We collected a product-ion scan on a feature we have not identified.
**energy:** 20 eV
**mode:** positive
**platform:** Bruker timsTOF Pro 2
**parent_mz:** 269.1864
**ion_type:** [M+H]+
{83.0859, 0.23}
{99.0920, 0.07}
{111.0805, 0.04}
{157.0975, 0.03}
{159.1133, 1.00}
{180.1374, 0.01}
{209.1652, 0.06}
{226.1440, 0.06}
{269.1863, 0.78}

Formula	C14H24N2O3
Smiles	O=C(O)CCN1CCN(C(=O)C2CCCCC2)CC1
